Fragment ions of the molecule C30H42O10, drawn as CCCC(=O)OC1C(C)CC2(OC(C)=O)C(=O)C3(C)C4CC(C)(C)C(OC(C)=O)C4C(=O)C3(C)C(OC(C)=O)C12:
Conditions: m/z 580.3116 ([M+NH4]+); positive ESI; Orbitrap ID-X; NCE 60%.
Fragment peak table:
(81.0696 46) "C6H9+";(83.0489 59) "C5H7O+";(95.0853 64) "C7H11+";(123.0803 79) "C8H11O+";(145.1012 62) "C11H13+";(157.1012 39) "C12H13+";(171.1170 55);(173.0964 55) "C12H13O+";(183.1170 39);(187.1118 49) "C13H15O+";(189.1275 42) "C13H17O+";(191.1068 100) "C12H15O2+";(197.1325 38);(234.1405 48);(239.1797 64);(267.1746 52)
